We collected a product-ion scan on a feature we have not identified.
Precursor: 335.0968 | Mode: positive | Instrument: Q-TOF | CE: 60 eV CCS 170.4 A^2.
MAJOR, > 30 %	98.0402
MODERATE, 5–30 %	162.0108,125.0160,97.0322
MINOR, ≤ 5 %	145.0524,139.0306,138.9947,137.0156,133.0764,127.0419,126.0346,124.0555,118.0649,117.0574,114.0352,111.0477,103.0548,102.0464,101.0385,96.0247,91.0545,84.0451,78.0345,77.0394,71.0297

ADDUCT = [M+H]+
PRECURSOR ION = C17H17ClFN2O2+
FRAGMENTS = 162.0108 C9H5ClN+, 137.0156 C8H6Cl+, 133.0764 C8H9N2+, 126.0346 C6H5FNO+, 103.0548 C8H7+, 98.0402 C5H5FN+, 97.0322 C5H4FN+, 96.0247 C5H3FN+
FORMULA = C17H16ClFN2O2
RDBE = 10
SMILES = CC1COC(c2ccccc2Cl)CN1C(=O)c1ccncc1F
